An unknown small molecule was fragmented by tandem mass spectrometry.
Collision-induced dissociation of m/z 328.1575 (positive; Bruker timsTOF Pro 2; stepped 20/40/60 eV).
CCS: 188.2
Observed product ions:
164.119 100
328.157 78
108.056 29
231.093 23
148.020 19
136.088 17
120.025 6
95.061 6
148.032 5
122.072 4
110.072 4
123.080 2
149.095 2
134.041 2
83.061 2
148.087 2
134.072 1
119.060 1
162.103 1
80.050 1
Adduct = [M+H]+
Neutral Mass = 327.1495
Precursor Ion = C17H19FN5O+
Fragments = 231.093 C13H12FN2O+, 164.119 C9H14N3+, 148.020 C8H3FNO+, 120.025 C7H3FN+, 108.056 C5H6N3+
Formula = C17H18FN5O
Rdbe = 11
Groups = amide, aniline nitrogen, nitrile, benzene ring, piperidine, pyrazole, aryl fluoride
Smiles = Cn1cc(N2CCCC(NC(=O)c3ccc(F)c(C#N)c3)C2)cn1
